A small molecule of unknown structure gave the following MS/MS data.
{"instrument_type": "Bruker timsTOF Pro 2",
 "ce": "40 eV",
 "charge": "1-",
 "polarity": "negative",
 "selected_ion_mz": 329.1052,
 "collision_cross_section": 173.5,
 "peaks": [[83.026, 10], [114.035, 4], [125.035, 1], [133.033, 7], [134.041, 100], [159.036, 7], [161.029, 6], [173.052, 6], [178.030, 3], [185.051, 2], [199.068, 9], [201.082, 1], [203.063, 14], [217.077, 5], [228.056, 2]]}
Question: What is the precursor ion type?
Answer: [M-H]-
Question: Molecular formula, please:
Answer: C16H15FN4O3
Question: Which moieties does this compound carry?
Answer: amide, benzene ring, indole, morpholine, aryl fluoride
Question: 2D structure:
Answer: Cc1nnc(C2CN(C(=O)c3cc4c(F)cccc4[nH]3)CCO2)o1
Question: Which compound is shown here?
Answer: 4-fluoro-2-[2-(5-methyl-1,3,4-oxadiazol-2-yl)morpholine-4-carbonyl]-1H-indole
